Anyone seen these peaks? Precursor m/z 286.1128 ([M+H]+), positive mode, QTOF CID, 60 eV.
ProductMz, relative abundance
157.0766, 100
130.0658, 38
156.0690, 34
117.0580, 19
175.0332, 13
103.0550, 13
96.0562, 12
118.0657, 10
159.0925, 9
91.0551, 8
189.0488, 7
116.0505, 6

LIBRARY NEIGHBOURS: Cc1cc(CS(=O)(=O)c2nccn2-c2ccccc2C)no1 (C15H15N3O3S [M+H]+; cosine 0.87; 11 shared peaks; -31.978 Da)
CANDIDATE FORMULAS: C9H19NO9 (-1.6 ppm), C14H15N5S (+2.5 ppm), C13H19NO4S (+7.2 ppm); 26 CHNOPSFCl formulas within 10 ppm
FORMULA: C14H15N5S
GROUPS: thioether; benzene ring; imidazole
SMILES: Cc1ccccc1-n1ccnc1SCc1ncnn1C
NAME: 1-methyl-5-({[1-(2-methylphenyl)-1H-imidazol-2-yl]sulfanyl}methyl)-1H-1,2,4-triazole
